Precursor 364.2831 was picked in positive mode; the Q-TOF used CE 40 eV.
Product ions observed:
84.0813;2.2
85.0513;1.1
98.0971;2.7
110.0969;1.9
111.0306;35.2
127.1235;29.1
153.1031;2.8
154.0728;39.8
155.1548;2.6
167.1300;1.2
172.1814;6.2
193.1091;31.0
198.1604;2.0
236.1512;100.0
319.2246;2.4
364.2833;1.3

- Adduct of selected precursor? [M+H]+
- Formula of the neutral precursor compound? C18H33N7O
- SMILES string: CN(C)C1CCN(CCNC(=O)Nc2ncn(C3CCCCC3)n2)CC1
- Assigned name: 3-(1-cyclohexyl-1H-1,2,4-triazol-3-yl)-1-{2-[4-(dimethylamino)piperidin-1-yl]ethyl}urea
